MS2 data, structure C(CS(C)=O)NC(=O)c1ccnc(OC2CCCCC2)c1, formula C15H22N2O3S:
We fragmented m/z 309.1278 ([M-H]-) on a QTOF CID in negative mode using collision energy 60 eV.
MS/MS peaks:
[
[176.1120,98]
[136.0394,58]
[94.0298,80]
[93.0215,1000]
]
CCS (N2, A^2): 185.3
